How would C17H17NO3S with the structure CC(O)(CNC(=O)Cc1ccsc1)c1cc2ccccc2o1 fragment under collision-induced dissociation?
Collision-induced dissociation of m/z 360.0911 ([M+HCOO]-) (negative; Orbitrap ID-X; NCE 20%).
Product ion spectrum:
44.998 (100), 196.042 (78), 314.084 (12)
